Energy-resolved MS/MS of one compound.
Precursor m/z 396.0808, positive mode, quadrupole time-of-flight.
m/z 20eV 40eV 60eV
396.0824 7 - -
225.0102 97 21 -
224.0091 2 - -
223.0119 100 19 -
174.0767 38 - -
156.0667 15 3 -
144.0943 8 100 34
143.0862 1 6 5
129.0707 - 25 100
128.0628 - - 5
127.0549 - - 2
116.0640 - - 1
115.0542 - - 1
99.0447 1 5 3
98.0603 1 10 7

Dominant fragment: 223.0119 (C11H12Br+) at low energy, 129.0707 (C10H9+) at high energy.
adduct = [M+H]+
fragments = 223.0119 C11H12Br+; 174.0767 C7H12NO4+; 156.0667 C7H10NO3+; 144.0943 C11H12+; 129.0707 C10H9+
formula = C18H22BrNO4
smiles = O=C(O)C1(C(=O)NC2CCCCc3cc(Br)ccc32)CCOCC1
